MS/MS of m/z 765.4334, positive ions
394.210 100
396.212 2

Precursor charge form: [2M+Na]+. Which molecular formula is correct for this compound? C21H29N3O3. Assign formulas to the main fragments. 394.210 C21H29N3NaO3+. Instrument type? Bruker timsTOF Pro 2. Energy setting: 40 eV. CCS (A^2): 280.9.
